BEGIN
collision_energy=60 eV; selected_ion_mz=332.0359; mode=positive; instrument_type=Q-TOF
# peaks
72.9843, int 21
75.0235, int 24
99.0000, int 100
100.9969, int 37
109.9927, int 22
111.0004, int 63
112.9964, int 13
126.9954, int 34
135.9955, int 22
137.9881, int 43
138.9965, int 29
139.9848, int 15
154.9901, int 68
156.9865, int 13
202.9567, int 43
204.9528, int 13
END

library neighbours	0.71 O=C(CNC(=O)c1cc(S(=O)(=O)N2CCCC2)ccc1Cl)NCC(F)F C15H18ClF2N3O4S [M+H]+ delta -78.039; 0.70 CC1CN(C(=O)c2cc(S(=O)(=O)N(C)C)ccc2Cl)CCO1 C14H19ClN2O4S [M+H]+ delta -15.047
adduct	[M+H]+
formula	C13H14ClNO5S
fragments	202.9567 C7H4ClO3S+; 154.9901 C7H4ClO2+; 126.9954 C6H4ClO+; 111.0004 C6H4Cl+; 75.0235 C6H3+
smiles	O=C(O)c1ccc(Cl)cc1S(=O)(=O)N1CC2COCC2C1
name	2-[(3aR,6aS)-hexahydro-1H-furo[3,4-c]pyrrole-5-sulfonyl]-4-chlorobenzoic acid
